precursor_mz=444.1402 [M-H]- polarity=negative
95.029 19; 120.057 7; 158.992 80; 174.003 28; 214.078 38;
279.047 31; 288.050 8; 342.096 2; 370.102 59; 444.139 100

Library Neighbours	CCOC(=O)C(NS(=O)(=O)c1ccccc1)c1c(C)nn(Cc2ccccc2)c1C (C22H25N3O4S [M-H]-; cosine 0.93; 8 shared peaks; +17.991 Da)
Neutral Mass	445.1472
Candidate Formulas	C22H24FN3O4S (+0.7 ppm), C12H25ClF5N7OS (+5.6 ppm), C18H17F6N7 (+5.6 ppm), C19H28ClN3O5S (+8.2 ppm), C16H29FNO10P (-8.6 ppm); 222 CHNOPSFCl formulas within 10 ppm
Formula	C22H24FN3O4S
Fragments	174.003 C6H5FNO2S-, 158.992 C6H4FO2S-
Rdbe	12
Groups	ester, sulfonamide, benzene ring, pyrazole, aryl fluoride
Smiles	CCOC(=O)C(NS(=O)(=O)c1ccc(F)cc1)c1c(C)nn(Cc2ccccc2)c1C
Instrument	Bruker timsTOF Pro 2
Collision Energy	20/40/60 eV combined
Ccs	216.1
